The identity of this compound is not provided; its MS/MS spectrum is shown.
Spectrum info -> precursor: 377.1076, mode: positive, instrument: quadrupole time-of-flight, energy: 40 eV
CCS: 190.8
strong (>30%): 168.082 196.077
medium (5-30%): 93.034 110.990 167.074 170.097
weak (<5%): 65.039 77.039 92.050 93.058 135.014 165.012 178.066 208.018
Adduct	[M+H]+
Neutral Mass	376.0994
Precursor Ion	C20H17N4O2S+
Fragments	196.077 C13H10NO+, 170.097 C12H12N+, 168.082 C12H10N+, 167.074 C12H9N+, 92.050 C6H6N+
Formula	C20H16N4O2S
Rdbe	15
Smiles	O=C(NCc1noc(-c2cccs2)n1)N(c1ccccc1)c1ccccc1
